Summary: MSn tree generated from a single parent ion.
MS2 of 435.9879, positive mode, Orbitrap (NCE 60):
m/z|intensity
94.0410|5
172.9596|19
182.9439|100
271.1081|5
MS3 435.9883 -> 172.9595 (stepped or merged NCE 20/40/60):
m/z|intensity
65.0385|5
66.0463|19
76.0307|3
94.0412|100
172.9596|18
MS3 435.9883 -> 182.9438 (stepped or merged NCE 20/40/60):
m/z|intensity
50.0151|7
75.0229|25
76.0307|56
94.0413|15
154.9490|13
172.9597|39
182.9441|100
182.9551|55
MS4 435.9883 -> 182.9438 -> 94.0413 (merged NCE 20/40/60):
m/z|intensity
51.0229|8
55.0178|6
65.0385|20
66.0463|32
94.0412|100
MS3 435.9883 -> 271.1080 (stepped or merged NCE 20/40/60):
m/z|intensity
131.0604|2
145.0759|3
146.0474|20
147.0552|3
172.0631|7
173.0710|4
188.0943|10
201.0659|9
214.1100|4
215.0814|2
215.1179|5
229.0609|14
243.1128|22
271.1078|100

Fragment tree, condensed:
C18H16BrClN3OS+ -(C11H12ClN3S)-> C7H4BrO+
{"adduct": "[M+H]+", "formula": "C18H15BrClN3OS", "smiles": "O=C(c1cccc(Br)c1)N1CCN(c2nc3ccc(Cl)cc3s2)CC1"}
